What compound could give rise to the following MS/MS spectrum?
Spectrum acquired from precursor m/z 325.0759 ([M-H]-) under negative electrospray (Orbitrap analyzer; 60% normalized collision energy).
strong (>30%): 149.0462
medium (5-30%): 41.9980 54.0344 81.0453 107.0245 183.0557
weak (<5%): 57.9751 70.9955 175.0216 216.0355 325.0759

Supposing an [M-H]- ion, M works out to 325.0759 + 1.0073 = 326.0832 Da.
Neutral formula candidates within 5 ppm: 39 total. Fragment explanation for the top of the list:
C16H14N4O2S -1.7 ppm, 100%
C8H16ClFN8OS -2.6 ppm, 100%
C9H11FN10OS +3.0 ppm, 100%
Tie-break: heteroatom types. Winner C16H14N4O2S (-1.7 ppm, RDBE 12); runner-up C9H11FN10OS needs more element kinds.
Main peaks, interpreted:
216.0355 C11H8N2OS-, loss of C5H5N2O
107.0245 C5H3N2O-, loss of C11H10N2OS
81.0453 C4H5N2-, loss of C12H8N2O2S
41.9980 CNO-, loss of C15H13N3OS; cyanate
Matched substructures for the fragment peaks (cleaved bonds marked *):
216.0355 *Nc1nc(-c2ccccc2)c(C(C)=O)s1
107.0245 *C(=O)c1ccnn1C
81.0453 *c1ccnn1C
We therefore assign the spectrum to CC(=O)c1sc(NC(=O)c2ccnn2C)nc1-c1ccccc1, a compound of formula C16H14N4O2S.
